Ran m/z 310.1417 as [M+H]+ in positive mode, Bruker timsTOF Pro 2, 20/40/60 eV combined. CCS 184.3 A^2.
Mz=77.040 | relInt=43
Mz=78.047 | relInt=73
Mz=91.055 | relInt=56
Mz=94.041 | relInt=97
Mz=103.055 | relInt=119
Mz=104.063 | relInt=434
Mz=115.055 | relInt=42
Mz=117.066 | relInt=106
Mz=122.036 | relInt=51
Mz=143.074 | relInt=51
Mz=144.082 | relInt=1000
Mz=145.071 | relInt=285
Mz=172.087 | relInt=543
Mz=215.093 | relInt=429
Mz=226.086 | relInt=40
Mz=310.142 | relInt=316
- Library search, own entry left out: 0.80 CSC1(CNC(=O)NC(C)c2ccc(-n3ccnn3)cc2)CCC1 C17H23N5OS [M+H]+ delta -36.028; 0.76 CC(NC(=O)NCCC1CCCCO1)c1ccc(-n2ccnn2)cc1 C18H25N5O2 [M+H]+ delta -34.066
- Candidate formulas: C15H15N7O (+2.0 ppm), C14H19F4NO2 (-2.5 ppm), C17H21F2NS (-6.0 ppm), C10H21FN5O3P (-7.1 ppm), C17H24ClNS (+8.5 ppm); 34 CHNOPSFCl formulas within 10 ppm
- Formula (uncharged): C15H15N7O
- Best-matching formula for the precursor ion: C15H16N7O+
- Which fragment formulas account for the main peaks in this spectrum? 215.093 C11H11N4O+, 172.087 C10H10N3+, 104.063 C8H8+
- Structurally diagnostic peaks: 91.055 = benzyl/tropylium, 77.040 = phenyl
- Please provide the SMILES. CC(NC(=O)c1nccnc1N)c1ccc(-n2ccnn2)cc1
